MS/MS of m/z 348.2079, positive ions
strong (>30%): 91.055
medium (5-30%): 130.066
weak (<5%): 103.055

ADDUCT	[M+H]+
FORMULA	C22H25N3O
NAME	4-[3-(4-benzyl-1,4-diazepan-1-yl)-3-oxopropyl]benzonitrile
SMILES	N#Cc1ccc(CCC(=O)N2CCCN(Cc3ccccc3)CC2)cc1
INSTRUMENT	Bruker timsTOF Pro 2
COLLISION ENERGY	60 eV
CCS	180.7
